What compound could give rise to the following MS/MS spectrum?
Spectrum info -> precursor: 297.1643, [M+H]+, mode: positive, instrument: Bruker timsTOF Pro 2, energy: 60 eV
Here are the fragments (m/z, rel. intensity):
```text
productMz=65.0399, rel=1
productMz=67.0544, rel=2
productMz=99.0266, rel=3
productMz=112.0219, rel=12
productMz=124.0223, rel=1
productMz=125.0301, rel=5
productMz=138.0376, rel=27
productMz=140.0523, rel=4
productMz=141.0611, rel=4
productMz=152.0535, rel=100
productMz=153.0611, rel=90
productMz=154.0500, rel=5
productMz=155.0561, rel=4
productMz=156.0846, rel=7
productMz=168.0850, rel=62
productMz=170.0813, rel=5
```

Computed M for [M+H]+: 297.1643 - 1.0073 = 296.1570
For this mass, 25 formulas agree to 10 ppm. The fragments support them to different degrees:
C15H24N2O2S +4.0 ppm, 94%
C10H22F2N6S -8.3 ppm, 60%
C8H21FN8OS +9.2 ppm, 59%
Top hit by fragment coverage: C15H24N2O2S [+4.0 ppm, RDBE 5]
Major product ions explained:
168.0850 C9H14NS+, loss of C6H11NO2
156.0846 C8H14NS+, loss of C7H11NO2
153.0611 C8H11NS+, loss of C7H14NO2
152.0535 C8H10NS+, loss of C7H15NO2
141.0611 C7H11NS+, loss of C8H14NO2
140.0523 C7H10NS+, loss of C8H15NO2
138.0376 C7H8NS+, loss of C8H17NO2
125.0301 C6H7NS+, loss of C9H18NO2
112.0219 C5H6NS+, loss of C10H19NO2
Proposed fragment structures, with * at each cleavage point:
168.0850 *CCc1nc(C(C)(C)C)cs1
156.0846 *Cc1nc(C(C)(C)C)cs1
153.0611 *Cc1nc(C(C)(C)C)cs1
152.0535 *Cc1nc(C(C)(C)C)cs1
Confirmed: CC(C)(C)c1csc(CCNC(=O)C2CCOCC2)n1 (C15H24N2O2S).
